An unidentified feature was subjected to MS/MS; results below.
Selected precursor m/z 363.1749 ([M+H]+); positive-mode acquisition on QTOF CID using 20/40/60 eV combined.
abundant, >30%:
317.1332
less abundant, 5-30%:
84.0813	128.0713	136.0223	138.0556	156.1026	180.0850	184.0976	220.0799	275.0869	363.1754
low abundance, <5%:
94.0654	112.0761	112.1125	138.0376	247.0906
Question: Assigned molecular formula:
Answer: C19H26N2O3S
Question: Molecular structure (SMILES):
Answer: CCOC(=O)N1CCC(C(=O)N2CCC(C)Sc3ccccc32)CC1
Question: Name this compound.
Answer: ethyl 4-(2-methyl-2,3,4,5-tetrahydro-1,5-benzothiazepine-5-carbonyl)piperidine-1-carboxylate
